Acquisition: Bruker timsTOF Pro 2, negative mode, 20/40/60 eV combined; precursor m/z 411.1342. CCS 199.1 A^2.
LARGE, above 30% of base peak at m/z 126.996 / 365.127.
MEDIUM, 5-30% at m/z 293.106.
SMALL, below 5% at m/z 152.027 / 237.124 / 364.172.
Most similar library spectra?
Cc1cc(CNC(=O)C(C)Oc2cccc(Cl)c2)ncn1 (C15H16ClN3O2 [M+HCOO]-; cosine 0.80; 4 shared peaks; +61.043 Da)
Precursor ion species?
[M+HCOO]-
Possible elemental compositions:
C15H24ClFN2O5 (+0.6 ppm), C15H20FN6O2P (-2.6 ppm), C11H22F4N4O3S (+3.1 ppm), C18H23ClN2O4 (+3.7 ppm), C18H20F2N2O4 (-8.5 ppm); 95 CHNOPSFCl formulas within 10 ppm
Which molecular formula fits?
C18H23ClN2O4
Top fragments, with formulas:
365.127 C18H22ClN2O4-; 293.106 C15H18ClN2O2-; 126.996 C6H4ClO-
Hydrogen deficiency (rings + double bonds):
8
Top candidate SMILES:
Clc1ccccc1OC(C)C(=O)NC1CCN(C2CCOCC2)C1=O
